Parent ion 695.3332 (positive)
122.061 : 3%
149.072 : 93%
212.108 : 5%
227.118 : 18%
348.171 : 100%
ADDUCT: [2M+H]+
FORMULA: C21H21N3O2
GROUPS: amide, methoxy, benzene ring, pyridine, indole
SMILES: COc1ccc2[nH]cc(C3=CCN(C(=O)c4ccc(C)nc4)CC3)c2c1
INSTRUMENT: Bruker timsTOF Pro 2
COLLISION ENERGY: stepped 20/40/60 eV
CCS: 254.6
